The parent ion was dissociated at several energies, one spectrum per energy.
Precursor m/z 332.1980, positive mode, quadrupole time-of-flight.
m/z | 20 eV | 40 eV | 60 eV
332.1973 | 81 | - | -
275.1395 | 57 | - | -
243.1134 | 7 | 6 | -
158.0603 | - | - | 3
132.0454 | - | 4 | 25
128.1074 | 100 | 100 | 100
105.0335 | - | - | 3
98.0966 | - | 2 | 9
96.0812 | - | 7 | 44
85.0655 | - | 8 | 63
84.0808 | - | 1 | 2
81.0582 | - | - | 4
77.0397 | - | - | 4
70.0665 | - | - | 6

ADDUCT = [M+H]+
FRAGMENTS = 275.1395 C15H19N2O3+, 132.0454 C8H6NO+, 128.1074 C7H14NO+, 96.0812 C6H10N+, 85.0655 C5H9O+
FORMULA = C18H25N3O3
SMILES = COC1CCN(CC(=O)Nc2ccccc2C(=O)NC2CC2)CC1
NAME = N-cyclopropyl-2-[2-(4-methoxypiperidin-1-yl)acetamido]benzamide
